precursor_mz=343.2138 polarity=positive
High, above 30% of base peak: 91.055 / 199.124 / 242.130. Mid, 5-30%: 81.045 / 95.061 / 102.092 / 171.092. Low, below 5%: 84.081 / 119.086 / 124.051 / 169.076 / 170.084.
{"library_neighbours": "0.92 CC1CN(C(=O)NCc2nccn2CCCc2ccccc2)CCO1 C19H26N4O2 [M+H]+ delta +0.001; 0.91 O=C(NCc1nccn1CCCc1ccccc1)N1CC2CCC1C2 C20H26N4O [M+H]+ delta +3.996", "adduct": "[M+H]+", "neutral_mass": "342.2056", "formula": "C19H26N4O2", "fragments": "242.130 C14H16N3O+, 199.124 C13H15N2+, 124.051 C5H6N3O+, 102.092 C5H12NO+, 95.061 C5H7N2+, 91.055 C7H7+, 84.081 C5H10N+, 81.045 C4H5N2+", "diagnostic_ions": "91.055 = benzyl/tropylium; 84.081 = tetrahydropyridinium (piperidine type)", "groups": "alcohol; urea; benzene ring; piperidine; imidazole", "smiles": "O=C(NCc1nccn1CCCc1ccccc1)N1CCCC(O)C1", "instrument": "Bruker timsTOF Pro 2", "collision_energy": "40 eV", "ccs": "182.0"}
